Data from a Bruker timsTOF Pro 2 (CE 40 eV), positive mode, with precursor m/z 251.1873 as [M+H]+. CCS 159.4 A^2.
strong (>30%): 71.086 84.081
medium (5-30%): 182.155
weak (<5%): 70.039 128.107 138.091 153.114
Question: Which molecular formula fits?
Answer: C13H22N4O
Question: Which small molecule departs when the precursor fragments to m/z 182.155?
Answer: C2H3N3
Question: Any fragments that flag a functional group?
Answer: 84.081 = tetrahydropyridinium (piperidine type)
Question: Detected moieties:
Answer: amide, piperidine
Question: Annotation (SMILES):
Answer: C1C(n2cncn2)CCCN1C(=O)C(C)(C)CC
